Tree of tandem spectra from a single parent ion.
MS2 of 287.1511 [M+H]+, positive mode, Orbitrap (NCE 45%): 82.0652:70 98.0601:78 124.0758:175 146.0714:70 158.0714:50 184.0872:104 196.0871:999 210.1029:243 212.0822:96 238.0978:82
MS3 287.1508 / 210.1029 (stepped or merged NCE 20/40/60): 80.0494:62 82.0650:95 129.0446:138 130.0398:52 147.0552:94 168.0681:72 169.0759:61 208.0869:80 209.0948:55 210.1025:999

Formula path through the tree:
C15H19N4O2+, minus C2H7NO2 gives C13H12N3+
So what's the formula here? C15H18N4O2
Annotation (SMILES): CNC(=O)CC1CN(c2ncc3ccccc3n2)CC1O
